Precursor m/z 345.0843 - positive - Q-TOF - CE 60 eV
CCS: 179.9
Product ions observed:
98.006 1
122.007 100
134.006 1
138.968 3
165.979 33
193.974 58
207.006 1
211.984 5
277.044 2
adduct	[M+H]+
formula	C16H16N4OS2
groups	amide, pyrrolidine, thiophene, pyrazole, thiazole
name	4-{2-[(1H-pyrazol-1-yl)methyl]pyrrolidine-1-carbonyl}-2-(thiophen-2-yl)-1,3-thiazole
smiles	O=C(c1csc(-c2cccs2)n1)N1CCCC1Cn1cccn1
